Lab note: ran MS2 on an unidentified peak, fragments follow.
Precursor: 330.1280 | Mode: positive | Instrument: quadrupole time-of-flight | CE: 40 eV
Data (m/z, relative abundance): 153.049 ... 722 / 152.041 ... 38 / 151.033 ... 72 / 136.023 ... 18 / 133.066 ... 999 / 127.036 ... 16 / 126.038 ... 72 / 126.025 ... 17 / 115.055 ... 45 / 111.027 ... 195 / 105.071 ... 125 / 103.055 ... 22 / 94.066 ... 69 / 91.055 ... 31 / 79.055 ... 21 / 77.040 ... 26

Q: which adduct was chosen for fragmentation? [M+H]+
State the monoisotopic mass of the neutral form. 329.1198
Give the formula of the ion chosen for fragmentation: C17H20N3O2S+
Which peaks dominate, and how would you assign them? 153.049 C7H9N2S+, 151.033 C7H7N2S+, 133.066 C9H9O+, 126.038 C6H8NS+, 105.071 C8H9+
Annotation, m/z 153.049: C7H9N2S+
Which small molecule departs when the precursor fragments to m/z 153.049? C10H11NO2
Which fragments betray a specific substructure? 91.055 = benzyl/tropylium, 77.040 = phenyl
Chemical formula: C17H19N3O2S
Unsaturation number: 10
Which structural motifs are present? amide; aniline nitrogen; benzene ring; thiazole
Tentative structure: Nc1nc2c(s1)CC(NC(=O)C1OCCc3ccccc31)CC2
